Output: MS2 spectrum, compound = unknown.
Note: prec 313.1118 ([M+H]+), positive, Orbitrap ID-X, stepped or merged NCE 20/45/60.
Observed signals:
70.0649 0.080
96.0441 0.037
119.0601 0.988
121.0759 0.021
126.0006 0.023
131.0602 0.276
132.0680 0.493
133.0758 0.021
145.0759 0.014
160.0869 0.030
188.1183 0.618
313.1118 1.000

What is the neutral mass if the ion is [M+H]+? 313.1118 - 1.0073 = 312.1045 Da.
Formula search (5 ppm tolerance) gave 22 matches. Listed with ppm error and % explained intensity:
C16H16N4OS +0.1 ppm, 100%
C15H18ClFN2O2 +1.4 ppm, 74%
C13H17FN4O2S -3.5 ppm, 100%
C13H14F2N4O3 +3.6 ppm, 99%
C11H11F3N8 -4.3 ppm, 74%
While C16H16N4OS and C13H17FN4O2S explain an equal share of the peaks, the assignment goes to C16H16N4OS (+0.1 ppm, RDBE 11).
Interpreting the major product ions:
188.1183 C11H14N3+, loss of C5H3NOS
132.0680 C8H8N2+, loss of C8H9N2OS
131.0602 C8H7N2+, loss of C8H10N2OS
119.0601 C7H7N2+, loss of C9H10N2OS
96.0441 C5H6NO+, loss of C11H11N3S
70.0649 C4H8N+, loss of C12H9N3OS
Give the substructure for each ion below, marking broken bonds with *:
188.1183 *N(Cc1cnc2ccccn12)C1CC1
132.0680 *Cc1cnc2ccccn12
131.0602 *Cc1cnc2ccccn12
119.0601 *c1cnc2ccccn12
Result: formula C16H16N4OS, SMILES O=C(Nc1cccs1)N(Cc1cnc2ccccn12)C1CC1
